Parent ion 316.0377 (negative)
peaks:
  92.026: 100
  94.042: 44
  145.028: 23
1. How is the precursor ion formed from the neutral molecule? [M-H]-
2. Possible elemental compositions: C12H10F3N3O2S (+1.2 ppm), C9H9ClFN7O3 (+3.3 ppm), C10H4FN9O3 (+9.0 ppm); 73 CHNOPSFCl formulas within 10 ppm
3. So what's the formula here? C12H10F3N3O2S
4. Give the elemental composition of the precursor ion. C12H9F3N3O2S-
5. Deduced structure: O=S(=O)(Cc1ccccc1C(F)(F)F)Nc1cnccn1
6. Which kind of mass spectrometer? Bruker timsTOF Pro 2
7. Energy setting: 60 eV
8. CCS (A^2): 161.2
